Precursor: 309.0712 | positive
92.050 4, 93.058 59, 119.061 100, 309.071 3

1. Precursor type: [M+H]+
2. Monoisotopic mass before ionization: 308.0631
3. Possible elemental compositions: C9H17ClN6S2 (-1.8 ppm), C14H13FN2O3S (+2.7 ppm), C7H18Cl2N4O5 (-4.9 ppm); 77 CHNOPSFCl formulas within 10 ppm
4. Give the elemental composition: C14H13FN2O3S
5. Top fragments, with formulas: 93.058 C6H7N+; 92.050 C6H6N+
6. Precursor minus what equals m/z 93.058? C8H7FNO3S
7. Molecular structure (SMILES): COc1cc(S(=O)(=O)N2CCc3cnccc32)ccc1F
8. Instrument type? Bruker timsTOF Pro 2
9. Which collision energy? 40 eV
10. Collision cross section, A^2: 167.0
